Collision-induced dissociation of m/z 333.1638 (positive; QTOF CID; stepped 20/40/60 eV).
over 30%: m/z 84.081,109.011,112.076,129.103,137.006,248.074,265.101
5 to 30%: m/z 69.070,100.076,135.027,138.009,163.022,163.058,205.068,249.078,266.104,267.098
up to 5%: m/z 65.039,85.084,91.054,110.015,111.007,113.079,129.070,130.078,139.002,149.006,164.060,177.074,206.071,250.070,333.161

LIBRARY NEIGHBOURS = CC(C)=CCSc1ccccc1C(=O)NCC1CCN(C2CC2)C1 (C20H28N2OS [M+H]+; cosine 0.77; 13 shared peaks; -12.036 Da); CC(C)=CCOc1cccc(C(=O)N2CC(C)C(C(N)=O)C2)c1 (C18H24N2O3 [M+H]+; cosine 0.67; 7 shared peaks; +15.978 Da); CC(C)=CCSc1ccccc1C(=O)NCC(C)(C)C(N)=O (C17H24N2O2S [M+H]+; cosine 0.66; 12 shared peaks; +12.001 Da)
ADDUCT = [M+H]+
NEUTRAL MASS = 332.1558
FORMULA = C18H24N2O2S
PRECURSOR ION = C18H25N2O2S+
NEUTRAL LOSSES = C5H8 (isoprene (C5H8)) to 265.101
RDBE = 8
SMILES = c1ccc(C(=O)N2CCCC(C(N)=O)C2)c(SCC=C(C)C)c1
